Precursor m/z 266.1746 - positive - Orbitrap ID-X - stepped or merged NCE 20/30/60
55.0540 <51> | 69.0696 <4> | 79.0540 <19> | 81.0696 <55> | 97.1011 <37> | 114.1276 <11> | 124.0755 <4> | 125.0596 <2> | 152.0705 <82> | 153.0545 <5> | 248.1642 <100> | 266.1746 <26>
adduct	[M+H]+
neutral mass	265.1678
formula	C15H23NO3
rdbe	5
groups	carboxylic acid; amide
smiles	CC1CCC(NC(=O)C2CC=CCC2C(=O)O)CC1
